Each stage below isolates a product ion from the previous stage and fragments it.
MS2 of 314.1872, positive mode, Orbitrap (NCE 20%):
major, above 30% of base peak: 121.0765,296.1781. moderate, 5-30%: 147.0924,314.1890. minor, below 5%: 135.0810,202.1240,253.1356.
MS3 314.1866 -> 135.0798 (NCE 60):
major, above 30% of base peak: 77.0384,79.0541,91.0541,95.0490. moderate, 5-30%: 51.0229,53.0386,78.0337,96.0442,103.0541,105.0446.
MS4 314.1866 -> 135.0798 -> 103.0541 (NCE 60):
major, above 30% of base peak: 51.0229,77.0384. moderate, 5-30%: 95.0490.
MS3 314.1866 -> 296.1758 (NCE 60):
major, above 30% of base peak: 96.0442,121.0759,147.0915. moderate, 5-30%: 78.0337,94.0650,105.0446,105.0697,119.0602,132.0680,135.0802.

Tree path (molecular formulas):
C18H24N3O2+ -(C9H13N3O)-> C9H11O+ -(CH4O)-> C8H7+
C18H24N3O2+ -(H2O)-> C18H22N3O+
{"adduct": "[M+H]+", "formula": "C18H23N3O2", "name": "1-(4-METHOXYPHENYL)-2-[4-(PYRIDIN-2-YL)PIPERAZIN-1-YL]ETHAN-1-OL", "smiles": "COc1ccc(C(O)CN2CCN(c3ccccn3)CC2)cc1"}
